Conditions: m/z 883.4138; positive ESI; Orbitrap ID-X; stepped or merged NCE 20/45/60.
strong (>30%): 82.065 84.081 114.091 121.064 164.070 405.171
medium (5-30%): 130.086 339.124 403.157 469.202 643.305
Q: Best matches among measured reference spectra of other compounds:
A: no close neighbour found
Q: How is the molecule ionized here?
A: [M+H]+
Q: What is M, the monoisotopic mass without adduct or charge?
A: 882.4065
Q: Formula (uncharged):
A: C49H54N8O8
Q: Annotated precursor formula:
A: C49H55N8O8+
Q: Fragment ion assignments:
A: 164.070 C9H10NO2+, 130.086 C6H12NO2+, 114.091 C6H12NO+, 84.081 C5H10N+, 82.065 C5H8N+
Q: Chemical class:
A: Naphthopyrans
Q: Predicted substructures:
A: amide, methoxy, carbamate, benzene ring, pyrrolidine, imidazole
Q: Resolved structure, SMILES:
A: COCC1CC(c2ncc(-c3ccc4c(c3)COc3cc5c(ccc6[nH]c(C7CCC(C)N7C(=O)C(NC(=O)OC)C(C)C)nc65)cc3-4)[nH]2)N(C(=O)C(NC(=O)OC)c2ccccc2)C1
Q: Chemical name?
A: Velpatasvir
